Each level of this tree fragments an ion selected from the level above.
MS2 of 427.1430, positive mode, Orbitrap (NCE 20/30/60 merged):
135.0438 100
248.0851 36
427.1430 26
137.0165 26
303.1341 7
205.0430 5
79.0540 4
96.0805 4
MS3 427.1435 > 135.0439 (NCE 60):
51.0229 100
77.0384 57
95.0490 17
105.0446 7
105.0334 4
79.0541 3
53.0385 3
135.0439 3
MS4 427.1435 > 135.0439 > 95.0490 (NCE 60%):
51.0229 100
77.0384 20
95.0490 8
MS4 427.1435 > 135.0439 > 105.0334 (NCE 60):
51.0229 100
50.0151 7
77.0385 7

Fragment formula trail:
C21H23N4O4S+ -(C13H16N4O2S)-> C8H7O2+ -(C2O)-> C6H7O+
C21H23N4O4S+ -(C13H16N4O2S)-> C8H7O2+ -(CH2O)-> C7H5O+
1. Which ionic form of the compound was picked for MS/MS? [M+H]+
2. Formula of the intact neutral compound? C21H22N4O4S
3. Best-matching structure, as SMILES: O=C(CN1CCC(c2nc(-c3cccs3)no2)CC1)NCc1ccc2c(c1)OCO2
